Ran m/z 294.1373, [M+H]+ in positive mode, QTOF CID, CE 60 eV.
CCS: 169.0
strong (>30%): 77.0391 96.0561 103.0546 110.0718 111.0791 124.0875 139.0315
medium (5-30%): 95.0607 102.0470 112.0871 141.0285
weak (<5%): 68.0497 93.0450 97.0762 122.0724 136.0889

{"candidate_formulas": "C11H21FN3O3P (-1.5 ppm), C15H20ClN3O (+1.8 ppm), C12H21ClFN3O2 (-2.1 ppm); 25 CHNOPSFCl formulas within 10 ppm", "formula": "C15H20ClN3O", "smiles": "Cc1ccc(CNc2c(C)c(C)nn2CCO)cc1Cl"}
